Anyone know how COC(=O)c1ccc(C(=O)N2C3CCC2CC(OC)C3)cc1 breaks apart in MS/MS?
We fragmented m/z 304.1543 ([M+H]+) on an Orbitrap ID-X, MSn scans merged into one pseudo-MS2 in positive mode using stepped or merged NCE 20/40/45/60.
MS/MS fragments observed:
| M/Z | RelativeIntensity | ion |
| :-: | :-: | :-: |
| 304.154 | 999 | C17H22NO4+ |
| 163.039 | 449 | C9H7O3+ |
| 140.107 | 176 | C8H14NO+ |
| 119.013 | 263 | C7H3O2+ |
| 103.018 | 261 | C7H3O+ |
| 91.054 | 182 | C7H7+ |
| 75.023 | 344 | C6H3+ |
| 68.049 | 392 | C4H6N+ |
